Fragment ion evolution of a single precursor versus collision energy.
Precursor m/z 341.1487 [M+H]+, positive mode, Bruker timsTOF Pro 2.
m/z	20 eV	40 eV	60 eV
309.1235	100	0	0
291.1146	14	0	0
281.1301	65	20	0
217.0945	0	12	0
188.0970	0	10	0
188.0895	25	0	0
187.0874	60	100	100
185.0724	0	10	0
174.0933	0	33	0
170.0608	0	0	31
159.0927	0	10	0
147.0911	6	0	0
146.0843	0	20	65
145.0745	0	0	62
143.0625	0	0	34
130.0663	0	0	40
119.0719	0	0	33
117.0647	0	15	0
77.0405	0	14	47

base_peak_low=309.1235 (C18H17N2O3+); base_peak_high=187.0874 (C11H11N2O+)
{"fragments": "309.1235 C18H17N2O3+; 291.1146 C18H15N2O2+; 281.1301 C17H17N2O2+; 188.0970 C11H12N2O+; 187.0874 C11H11N2O+; 174.0933 C11H12NO+; 170.0608 C11H8NO+; 146.0843 C9H10N2+", "formula": "C19H20N2O4", "smiles": "COCN1C(=O)CCc2cc(NC(=O)COc3ccccc3)ccc21"}
